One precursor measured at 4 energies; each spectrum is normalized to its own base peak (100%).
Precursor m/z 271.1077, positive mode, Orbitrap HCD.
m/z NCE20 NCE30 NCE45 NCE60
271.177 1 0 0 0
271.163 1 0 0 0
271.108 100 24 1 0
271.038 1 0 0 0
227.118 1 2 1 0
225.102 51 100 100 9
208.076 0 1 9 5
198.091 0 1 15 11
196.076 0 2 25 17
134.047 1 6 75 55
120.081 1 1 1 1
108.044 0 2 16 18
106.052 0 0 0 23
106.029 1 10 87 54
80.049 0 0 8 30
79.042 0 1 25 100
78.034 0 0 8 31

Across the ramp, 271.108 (C15H15N2O3+) is the base peak at the low end and 79.042 (C5H5N+) at the high end.
- How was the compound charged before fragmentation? [M+H]+
- Label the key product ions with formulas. 225.102 C14H13N2O+, 134.047 C7H6N2O+, 108.044 C6H6NO+, 106.052 C6H6N2+, 106.029 C6H4NO+, 80.049 C5H6N+, 79.042 C5H5N+, 78.034 C5H4N+
- Molecular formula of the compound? C15H14N2O3
- Resolved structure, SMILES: c1ncccc1C(=O)NC(Cc1ccccc1)C(=O)O
